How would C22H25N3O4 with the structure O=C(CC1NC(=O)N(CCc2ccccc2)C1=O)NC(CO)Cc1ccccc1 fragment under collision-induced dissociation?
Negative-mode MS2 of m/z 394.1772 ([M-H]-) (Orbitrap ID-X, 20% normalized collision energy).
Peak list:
m/z 41.9979/12.5, 59.0244/100.0, 96.0082/31.0, 163.0864/14.4, 193.0967/37.6, 217.0965/2.5, 247.1070/2.2, 351.1692/5.8, 394.1748/6.1
